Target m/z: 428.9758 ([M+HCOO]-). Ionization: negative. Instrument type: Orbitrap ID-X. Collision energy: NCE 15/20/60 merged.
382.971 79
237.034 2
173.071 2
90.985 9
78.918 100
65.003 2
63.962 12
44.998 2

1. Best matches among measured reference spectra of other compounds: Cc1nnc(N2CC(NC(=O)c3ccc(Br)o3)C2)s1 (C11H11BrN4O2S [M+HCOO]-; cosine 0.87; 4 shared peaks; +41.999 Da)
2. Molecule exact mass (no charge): 383.9779
3. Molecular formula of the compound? C14H13BrN2O4S
4. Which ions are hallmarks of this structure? 78.918 = bromide
5. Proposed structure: O=C(Nc1cccc(N2CCCS2(=O)=O)c1)c1ccc(Br)o1
